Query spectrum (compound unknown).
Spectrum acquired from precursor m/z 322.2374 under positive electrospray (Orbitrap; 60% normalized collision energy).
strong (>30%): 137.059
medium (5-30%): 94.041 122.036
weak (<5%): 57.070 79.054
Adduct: [M+H]+
Formula: C19H31NO3
Groups: amide, phenol, methoxy, benzene ring, long alkyl chain
Smiles: COc1cc(CNC(=O)CCCCCCCC(C)C)ccc1O
Name: homodihydrocapsaicin
